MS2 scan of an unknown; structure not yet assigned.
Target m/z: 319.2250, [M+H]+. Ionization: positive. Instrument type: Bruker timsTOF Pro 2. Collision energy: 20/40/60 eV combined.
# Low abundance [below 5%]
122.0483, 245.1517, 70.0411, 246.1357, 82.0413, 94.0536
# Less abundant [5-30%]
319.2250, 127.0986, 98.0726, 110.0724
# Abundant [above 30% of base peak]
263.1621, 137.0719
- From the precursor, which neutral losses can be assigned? C4H8 (butene) to 263.1621
- Elemental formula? C16H26N6O
- SMILES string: CCn1cnnc1CNC(=O)c1cc(C(C)C)n(C(C)(C)C)n1
- Name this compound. 1-tert-butyl-N-[(4-ethyl-4H-1,2,4-triazol-3-yl)methyl]-5-(propan-2-yl)-1H-pyrazole-3-carboxamide
